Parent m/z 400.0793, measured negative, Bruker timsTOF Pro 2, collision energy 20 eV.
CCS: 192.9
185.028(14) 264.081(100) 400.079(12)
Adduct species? [M-H]-
Formula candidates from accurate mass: C19H19N3O3S2 (-0.5 ppm), C11H21ClFN7O2S2 (-1.2 ppm), C16H18ClF2N5OS (-5.7 ppm); 184 CHNOPSFCl formulas within 10 ppm
State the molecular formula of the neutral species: C19H19N3O3S2
Annotation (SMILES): CCS(=O)(=O)c1ccc(Sc2ccccc2C(=O)Nc2cnn(C)c2)cc1
